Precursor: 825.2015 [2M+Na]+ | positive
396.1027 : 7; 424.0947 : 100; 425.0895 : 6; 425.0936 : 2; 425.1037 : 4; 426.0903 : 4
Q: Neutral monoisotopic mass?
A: 401.1045
Q: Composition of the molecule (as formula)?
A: C19H19N3O5S
Q: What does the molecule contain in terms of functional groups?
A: amide, sulfonamide, benzene ring
Q: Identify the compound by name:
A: N-{4-[(3,4-dimethyl-1,2-oxazol-5-yl)sulfamoyl]phenyl}-2-phenoxyacetamide
Q: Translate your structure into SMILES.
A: c1cc(S(=O)(=O)Nc2onc(C)c2C)ccc1NC(=O)COc1ccccc1
Q: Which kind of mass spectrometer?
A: Bruker timsTOF Pro 2
Q: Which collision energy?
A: stepped 20/40/60 eV
Q: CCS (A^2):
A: 282.6
